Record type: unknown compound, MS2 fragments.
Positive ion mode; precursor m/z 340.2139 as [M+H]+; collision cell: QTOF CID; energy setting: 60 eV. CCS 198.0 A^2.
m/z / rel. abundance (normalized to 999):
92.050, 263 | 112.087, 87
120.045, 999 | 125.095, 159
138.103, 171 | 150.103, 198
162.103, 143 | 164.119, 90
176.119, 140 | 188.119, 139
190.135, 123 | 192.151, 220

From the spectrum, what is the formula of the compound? C19H25N5O. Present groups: amide; pyridine; pyrrolidine. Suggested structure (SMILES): CC(C)c1n[nH]c(C2CN(C(=O)Cc3ccncc3)CC2C2CC2)n1.
